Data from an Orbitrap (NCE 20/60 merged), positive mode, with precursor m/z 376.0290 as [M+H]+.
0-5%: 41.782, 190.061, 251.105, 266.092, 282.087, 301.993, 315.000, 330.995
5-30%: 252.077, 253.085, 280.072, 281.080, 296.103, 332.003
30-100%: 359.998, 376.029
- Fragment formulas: 359.998 C15H11BrN3O3+; 332.003 C14H11BrN3O2+; 301.993 C13H9BrN3O+; 296.103 C16H14N3O3+; 281.080 C15H11N3O3+; 280.072 C15H10N3O3+; 266.092 C15H12N3O2+; 252.077 C14H10N3O2+
- What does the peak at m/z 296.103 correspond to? C16H14N3O3+
- Which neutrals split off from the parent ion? BrH (hydrogen bromide) to 296.103
- Candidate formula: C16H14BrN3O3
- Sum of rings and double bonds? 11
- Translate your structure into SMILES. COc1cc2ncnc(Nc3ccc(O)c(Br)c3)c2cc1OC
- Annotated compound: WHI-P154
